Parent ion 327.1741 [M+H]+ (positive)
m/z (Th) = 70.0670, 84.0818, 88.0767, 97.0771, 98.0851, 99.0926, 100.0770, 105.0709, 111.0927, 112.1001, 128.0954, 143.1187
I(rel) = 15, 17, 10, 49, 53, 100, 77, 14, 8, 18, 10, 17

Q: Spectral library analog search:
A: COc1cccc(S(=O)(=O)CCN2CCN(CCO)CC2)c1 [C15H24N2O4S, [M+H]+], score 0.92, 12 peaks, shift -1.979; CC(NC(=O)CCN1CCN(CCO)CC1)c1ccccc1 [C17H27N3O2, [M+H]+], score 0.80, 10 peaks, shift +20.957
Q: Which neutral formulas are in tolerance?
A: C16H23F5O (-0.3 ppm), C16H26N2O3S (+1.3 ppm), C16H26F4S (-7.1 ppm); 38 CHNOPSFCl formulas within 10 ppm
Q: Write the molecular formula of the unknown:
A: C16H26N2O3S
Q: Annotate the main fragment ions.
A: 112.1001 C6H12N2+, 100.0770 C5H10NO+, 99.0926 C5H11N2+, 98.0851 C5H10N2+, 97.0771 C5H9N2+
Q: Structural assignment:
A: Cc1ccc(C)c(S(=O)(=O)CCN2CCN(CCO)CC2)c1
Q: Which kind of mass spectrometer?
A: Bruker timsTOF Pro 2
Q: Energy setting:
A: 60 eV
Q: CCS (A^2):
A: 177.3
